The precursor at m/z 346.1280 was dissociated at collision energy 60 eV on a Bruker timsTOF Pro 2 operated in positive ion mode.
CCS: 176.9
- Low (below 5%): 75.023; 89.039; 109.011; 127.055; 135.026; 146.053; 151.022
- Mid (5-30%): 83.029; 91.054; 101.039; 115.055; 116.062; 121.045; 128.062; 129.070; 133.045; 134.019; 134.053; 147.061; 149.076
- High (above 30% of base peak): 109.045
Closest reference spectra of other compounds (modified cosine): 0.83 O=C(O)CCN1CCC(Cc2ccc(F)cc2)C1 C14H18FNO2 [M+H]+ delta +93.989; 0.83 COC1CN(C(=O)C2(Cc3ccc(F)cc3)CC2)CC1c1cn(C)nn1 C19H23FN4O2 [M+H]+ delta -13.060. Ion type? [M+H]+. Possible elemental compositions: C18H19NO6 (-1.5 ppm), C19H20FNO2S (+2.4 ppm), C9H18F3N7O2S (+3.6 ppm), C10H20FN3O9 (+6.9 ppm); 66 CHNOPSFCl formulas within 10 ppm. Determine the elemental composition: C19H20FNO2S. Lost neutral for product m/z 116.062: C10H13FNO2S. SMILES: O=S1(=O)CCC(NCC2(c3ccccc3F)CC2)c2ccccc21.
